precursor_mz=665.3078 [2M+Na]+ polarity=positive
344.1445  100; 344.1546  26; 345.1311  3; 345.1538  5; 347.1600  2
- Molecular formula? C18H19N5O
- Instrument: Bruker timsTOF Pro 2
- CE: 40 eV
- CCS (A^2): 267.4
